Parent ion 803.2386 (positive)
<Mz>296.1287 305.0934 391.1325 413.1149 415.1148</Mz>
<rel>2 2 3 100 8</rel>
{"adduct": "[2M+Na]+", "formula": "C19H22N2O5S", "instrument": "Bruker timsTOF Pro 2", "collision_energy": "stepped 20/40/60 eV", "ccs": "260.2"}
